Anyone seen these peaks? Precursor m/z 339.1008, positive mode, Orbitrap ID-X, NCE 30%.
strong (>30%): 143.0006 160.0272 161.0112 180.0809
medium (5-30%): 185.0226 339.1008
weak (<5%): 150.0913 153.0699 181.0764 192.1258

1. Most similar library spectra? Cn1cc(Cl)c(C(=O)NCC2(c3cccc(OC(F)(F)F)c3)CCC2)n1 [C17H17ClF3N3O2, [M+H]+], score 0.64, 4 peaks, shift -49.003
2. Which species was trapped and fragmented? [M+H]+
3. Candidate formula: C18H15ClN4O
4. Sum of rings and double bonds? 13
5. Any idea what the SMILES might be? Cn1cc(Cl)c(C(=O)NN=Cc2ccc3c4c(cccc24)CC3)n1
6. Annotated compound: 4-chloro-N'-(1,2-dihydro-5-acenaphthylenylmethylene)-1-methyl-1H-pyrazole-3-carbohydrazide
